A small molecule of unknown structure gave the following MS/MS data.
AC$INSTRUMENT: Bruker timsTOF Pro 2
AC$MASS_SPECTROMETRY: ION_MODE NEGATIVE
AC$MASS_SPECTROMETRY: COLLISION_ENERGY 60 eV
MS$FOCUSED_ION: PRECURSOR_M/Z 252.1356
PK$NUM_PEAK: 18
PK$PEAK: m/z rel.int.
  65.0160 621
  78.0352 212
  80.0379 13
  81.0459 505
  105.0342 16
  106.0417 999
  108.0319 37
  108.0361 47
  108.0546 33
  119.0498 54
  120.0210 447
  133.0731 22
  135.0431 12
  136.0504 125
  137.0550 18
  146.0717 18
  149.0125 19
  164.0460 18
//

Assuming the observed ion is [M-H]-, M is 252.1356 + 1.0073 = 253.1429 Da.
My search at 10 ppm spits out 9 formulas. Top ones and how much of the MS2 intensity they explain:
C12H19N3O3 +0.9 ppm, 98%
C9H20FN3O4 -3.6 ppm, 68%
C10H24NO4P -5.6 ppm, 84%
C10H16FN7 -8.9 ppm, 97%
m/z 164.0460: C7H6N3O2- (C12H19N3O3); unassigned (C10H16FN7).
Result: C12H19N3O3 explains the most MS/MS signal at +0.9 ppm, RDBE 5.
Reading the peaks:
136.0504 C6H6N3O-, loss of C6H12O2
108.0319 C5H4N2O-, loss of C7H14NO2
106.0417 C5H4N3-, loss of C7H14O3
81.0459 C4H5N2-, loss of C8H13NO3
65.0160 C3HN2-, loss of C9H17NO3
Solution: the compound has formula C12H19N3O3 and SMILES COC(=O)C(NC(=O)c1cc(C)n[nH]1)C(C)(C)C.
